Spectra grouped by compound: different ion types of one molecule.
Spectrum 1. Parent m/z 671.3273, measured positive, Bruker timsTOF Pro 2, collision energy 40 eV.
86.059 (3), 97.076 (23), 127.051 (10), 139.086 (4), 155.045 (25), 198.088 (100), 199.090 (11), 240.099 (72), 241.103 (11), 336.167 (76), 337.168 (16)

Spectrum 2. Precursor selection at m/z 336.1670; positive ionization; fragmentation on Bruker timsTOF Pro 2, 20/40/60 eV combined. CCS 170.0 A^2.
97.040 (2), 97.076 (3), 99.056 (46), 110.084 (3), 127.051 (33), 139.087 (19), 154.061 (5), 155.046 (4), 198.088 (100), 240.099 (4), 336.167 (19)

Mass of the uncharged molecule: 335.1600 from 671.3273 as [2M+H]+, 335.1597 from 336.1670 as [M+H]+.
Q: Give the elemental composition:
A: C15H21N5O4
Q: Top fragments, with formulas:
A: from the [M+H]+ precursor, 198.088 C8H12N3O3+, 154.061 C6H8N3O2+, 139.087 C7H11N2O+, 127.051 C5H7N2O2+, 99.056 C4H7N2O+
Q: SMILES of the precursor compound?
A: Cc1n[nH]c(C)c1C1COCCN1C(=O)CN1C(=O)CN(C)C1=O
Q: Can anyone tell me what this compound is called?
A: 3-{2-[3-(3,5-dimethyl-1H-pyrazol-4-yl)morpholin-4-yl]-2-oxoethyl}-1-methylimidazolidine-2,4-dione
